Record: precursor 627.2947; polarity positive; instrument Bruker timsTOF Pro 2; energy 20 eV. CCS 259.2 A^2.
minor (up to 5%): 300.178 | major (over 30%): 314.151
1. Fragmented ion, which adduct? [2M+H]+
2. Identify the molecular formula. C17H19N3O3
3. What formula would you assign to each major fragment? 314.151 C17H20N3O3+
